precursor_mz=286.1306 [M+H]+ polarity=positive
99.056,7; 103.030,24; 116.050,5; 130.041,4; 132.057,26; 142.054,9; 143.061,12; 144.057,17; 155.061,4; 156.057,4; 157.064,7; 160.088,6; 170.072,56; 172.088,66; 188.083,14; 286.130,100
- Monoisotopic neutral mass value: 285.1226
- Candidate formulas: C14H15N5O2 (+2.6 ppm), C9H16ClN9 (+5.6 ppm), C9H21FN3O4P (-7.2 ppm), C11H21F2NO3S (+8.1 ppm); 21 CHNOPSFCl formulas within 10 ppm
- Empirical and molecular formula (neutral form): C14H15N5O2
- Parent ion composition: C14H16N5O2+
- Which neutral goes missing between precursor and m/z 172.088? C4H6N2O2
- Structure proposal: Cn1cc(OC2CN(c3ccc(C#N)cn3)CC2O)cn1
- Which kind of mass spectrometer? Bruker timsTOF Pro 2
- CE: stepped 20/40/60 eV
- Collision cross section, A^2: 174.2
